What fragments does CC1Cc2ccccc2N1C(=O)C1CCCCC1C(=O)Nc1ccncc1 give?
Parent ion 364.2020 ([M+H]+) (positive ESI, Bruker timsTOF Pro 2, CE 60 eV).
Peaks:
mz_values = [132.0812, 142.0655, 160.0762, 81.0698, 121.0400, 118.0653, 134.0966, 115.0545, 132.0448, 109.0652, 79.0539, 95.0603, 224.1441, 117.0574, 144.0812, 157.0886, 117.0702, 170.0970, 196.1125, 106.0657]
intensity_values = [1000, 818, 728, 612, 512, 373, 313, 312, 285, 188, 177, 173, 170, 156, 150, 126, 122, 116, 93, 93]
label = ["C9H10N+", "C10H8N+", "C10H10NO+", "C6H9+", "C6H5N2O+", "C8H8N+", "C9H12N+", "C9H7+", "C8H6NO+", "C7H9O+", "C6H7+", "C5H7N2+", "C16H18N+", "C8H7N+", "C10H10N+", "C11H11N+", "C9H9+", "C12H12N+", "C14H14N+", "C7H8N+"]
